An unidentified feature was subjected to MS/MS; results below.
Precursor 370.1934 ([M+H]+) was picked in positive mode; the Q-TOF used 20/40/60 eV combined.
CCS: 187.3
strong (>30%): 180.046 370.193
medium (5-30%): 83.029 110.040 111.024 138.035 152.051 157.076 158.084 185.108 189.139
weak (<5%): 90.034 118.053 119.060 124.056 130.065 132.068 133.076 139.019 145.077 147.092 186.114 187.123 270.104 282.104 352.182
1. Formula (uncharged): C21H24FN3O2
2. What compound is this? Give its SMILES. CC(=O)Nc1ccc(F)c(C(=O)Nc2ccccc2N2CCCCCC2)c1
